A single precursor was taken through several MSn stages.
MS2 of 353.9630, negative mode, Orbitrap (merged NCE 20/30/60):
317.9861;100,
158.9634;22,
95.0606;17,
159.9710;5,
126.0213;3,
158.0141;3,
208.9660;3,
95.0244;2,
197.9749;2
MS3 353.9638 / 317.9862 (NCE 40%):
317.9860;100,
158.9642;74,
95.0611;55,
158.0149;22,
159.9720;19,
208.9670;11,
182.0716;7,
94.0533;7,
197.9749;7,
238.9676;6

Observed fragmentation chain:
C11H11Cl3N3O2S-, minus ClH gives C11H10Cl2N3O2S-
Adduct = [M+Cl]-
Formula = C11H11Cl2N3O2S
Smiles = n1(C)cc(S(=O)(=O)Nc2ccc(Cl)c(Cl)c2)c(C)n1
